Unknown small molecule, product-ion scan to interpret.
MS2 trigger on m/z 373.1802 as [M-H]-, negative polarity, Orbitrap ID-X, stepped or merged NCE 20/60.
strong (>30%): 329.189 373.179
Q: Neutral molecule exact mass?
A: 374.1882
Q: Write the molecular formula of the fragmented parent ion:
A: C25H25O3-
Q: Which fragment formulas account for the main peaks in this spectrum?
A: 329.189 C24H25O-
Q: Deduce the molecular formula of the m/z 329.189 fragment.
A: C24H25O-
Q: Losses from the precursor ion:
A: CO2 (carbon dioxide) to 329.189
Q: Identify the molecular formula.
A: C25H26O3
Q: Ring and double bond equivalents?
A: 13
Q: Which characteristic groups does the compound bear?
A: carboxylic acid; phenol; benzene ring
Q: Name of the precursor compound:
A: Adarotene
Q: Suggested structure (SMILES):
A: O=C(O)C=Cc1ccc(-c2ccc(O)c(C34CC5CC(CC(C5)C3)C4)c2)cc1
